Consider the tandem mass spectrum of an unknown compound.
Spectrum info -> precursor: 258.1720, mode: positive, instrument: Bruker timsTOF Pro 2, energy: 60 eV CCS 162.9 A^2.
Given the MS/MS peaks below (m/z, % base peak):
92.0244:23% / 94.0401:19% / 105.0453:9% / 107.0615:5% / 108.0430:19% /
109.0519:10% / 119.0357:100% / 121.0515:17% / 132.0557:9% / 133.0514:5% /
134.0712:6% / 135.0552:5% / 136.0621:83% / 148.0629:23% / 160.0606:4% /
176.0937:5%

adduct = [M+H]+
formula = C14H19N5
name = 9-cyclopropyl-N-[(2,2-dimethylcyclopropyl)methyl]-9H-purin-6-amine
smiles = CC1(C)CC1CNc1ncnc2c1ncn2C1CC1
